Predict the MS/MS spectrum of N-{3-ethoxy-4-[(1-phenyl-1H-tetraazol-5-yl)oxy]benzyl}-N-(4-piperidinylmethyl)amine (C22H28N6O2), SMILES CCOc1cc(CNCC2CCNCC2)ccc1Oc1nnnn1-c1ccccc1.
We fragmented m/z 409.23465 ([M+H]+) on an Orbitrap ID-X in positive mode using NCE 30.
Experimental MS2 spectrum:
<pre>
85.08852/0.02
94.06506/0.02
96.08073/0.18
98.09637/1.00
113.10730/0.15
117.04475/0.02
125.10738/0.02
138.09148/0.07
148.07573/0.02
150.09148/0.08
151.07544/0.08
166.08646/0.12
239.08192/0.17
249.16032/0.02
267.11331/0.86
409.23526/0.11
</pre>
